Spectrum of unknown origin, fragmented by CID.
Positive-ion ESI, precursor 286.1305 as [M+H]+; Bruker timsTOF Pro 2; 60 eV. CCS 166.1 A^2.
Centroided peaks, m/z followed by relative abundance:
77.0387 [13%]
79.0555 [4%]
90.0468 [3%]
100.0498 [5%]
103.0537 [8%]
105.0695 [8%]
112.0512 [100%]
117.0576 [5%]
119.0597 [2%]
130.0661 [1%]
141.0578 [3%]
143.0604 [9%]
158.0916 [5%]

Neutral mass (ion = [M+H]+): 286.1305 - 1.0073 = 285.1232 Da.
A 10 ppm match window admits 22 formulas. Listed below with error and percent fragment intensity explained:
C11H16FN5O3 -1.7 ppm, 95%
C14H15N5O2 +2.3 ppm, 96%
C12H20N3O3P -3.5 ppm, 92%
C13H20ClN3O2 -4.1 ppm, 89%
C11H19N5O2S -9.5 ppm, 89%
Formula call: C14H15N5O2 | +2.3 ppm | RDBE 10
Diagnostic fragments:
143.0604 C9H7N2+, loss of C5H9N3O2
112.0512 C4H6N3O+, loss of C10H10N2O
105.0695 C8H9+, loss of C6H7N5O2
103.0537 C8H7+, loss of C6H9N5O2
77.0387 C6H5+, loss of C8H11N5O2; phenyl
Compound: CCc1ccc(-c2noc(Cn3ncn(C)c3=O)n2)cc1; Formula: C14H15N5O2
